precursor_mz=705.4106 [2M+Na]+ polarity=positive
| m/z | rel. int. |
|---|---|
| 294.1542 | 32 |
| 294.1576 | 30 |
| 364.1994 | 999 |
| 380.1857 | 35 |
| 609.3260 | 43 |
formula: C20H27N3O2
fragments: 364.1994 C20H27N3NaO2+
groups: tertiary amine; urea; benzene ring; piperidine; furan
name: 1-{1-[(5,6-dimethyl-1-benzofuran-2-yl)methyl]piperidin-4-yl}-1,3-diazinan-2-one
smiles: Cc1cc2cc(CN3CCC(N4CCCNC4=O)CC3)oc2cc1C
instrument: Bruker timsTOF Pro 2
collision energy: 40 eV
ccs: 257.5
